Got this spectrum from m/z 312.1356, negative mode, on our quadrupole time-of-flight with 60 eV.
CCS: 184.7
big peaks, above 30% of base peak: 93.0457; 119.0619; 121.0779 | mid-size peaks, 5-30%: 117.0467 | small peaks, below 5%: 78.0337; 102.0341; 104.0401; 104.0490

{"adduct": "[M-H]-", "formula": "C17H19N3O3", "smiles": "N(Cc1cccc(C(=O)OC)c1)C(=O)c1[nH]nc2c1CCCC2"}
